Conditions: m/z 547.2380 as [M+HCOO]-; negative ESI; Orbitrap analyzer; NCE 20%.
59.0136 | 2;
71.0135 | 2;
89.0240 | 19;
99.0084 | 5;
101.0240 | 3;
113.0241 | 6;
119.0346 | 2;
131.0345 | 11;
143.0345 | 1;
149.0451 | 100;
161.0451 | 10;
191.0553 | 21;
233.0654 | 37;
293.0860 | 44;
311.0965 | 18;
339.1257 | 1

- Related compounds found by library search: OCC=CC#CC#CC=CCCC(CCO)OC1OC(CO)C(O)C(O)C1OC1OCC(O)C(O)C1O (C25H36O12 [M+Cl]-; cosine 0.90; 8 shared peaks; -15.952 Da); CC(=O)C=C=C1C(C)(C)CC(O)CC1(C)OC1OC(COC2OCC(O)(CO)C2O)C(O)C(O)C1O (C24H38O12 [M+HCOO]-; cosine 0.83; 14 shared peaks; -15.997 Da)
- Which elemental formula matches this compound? C24H38O11
- Which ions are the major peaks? 311.0965 C11H19O10-, 293.0860 C11H17O9-, 233.0654 C9H13O7-, 191.0553 C7H11O6-, 161.0451 C6H9O5-, 149.0451 C5H9O5-, 131.0345 C5H7O4-, 89.0240 C3H5O3-
- What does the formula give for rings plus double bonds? 6
